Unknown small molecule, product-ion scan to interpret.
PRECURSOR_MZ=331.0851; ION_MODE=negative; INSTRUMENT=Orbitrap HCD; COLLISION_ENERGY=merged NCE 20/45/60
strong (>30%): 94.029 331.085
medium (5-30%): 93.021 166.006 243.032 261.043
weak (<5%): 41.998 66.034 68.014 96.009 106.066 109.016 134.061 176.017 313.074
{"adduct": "[M-H]-", "formula": "C17H17ClN2O3", "smiles": "Cc1ccc(Cl)cc1NC(=O)c1ccnc(OC2CCOC2)c1"}
